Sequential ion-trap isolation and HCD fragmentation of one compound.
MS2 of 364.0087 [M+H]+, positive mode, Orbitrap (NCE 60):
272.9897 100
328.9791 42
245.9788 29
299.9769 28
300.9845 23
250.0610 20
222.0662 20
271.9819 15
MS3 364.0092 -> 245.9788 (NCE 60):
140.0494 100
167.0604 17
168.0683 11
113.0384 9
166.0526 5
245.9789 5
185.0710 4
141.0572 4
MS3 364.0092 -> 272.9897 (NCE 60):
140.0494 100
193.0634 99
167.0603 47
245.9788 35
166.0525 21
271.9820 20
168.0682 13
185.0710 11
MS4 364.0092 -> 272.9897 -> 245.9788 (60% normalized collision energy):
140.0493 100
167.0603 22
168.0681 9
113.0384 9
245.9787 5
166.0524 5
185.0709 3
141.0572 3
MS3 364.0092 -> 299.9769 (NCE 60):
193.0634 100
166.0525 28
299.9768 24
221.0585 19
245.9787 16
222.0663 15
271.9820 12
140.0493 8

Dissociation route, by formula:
C15H12BrFN3O2+ -(C2H5FO)-> C13H7BrN3O+
Formula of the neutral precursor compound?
C15H11BrFN3O2
Q: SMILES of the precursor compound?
COc1cc2c(Nc3ccc(Br)cc3F)ncnc2cc1O
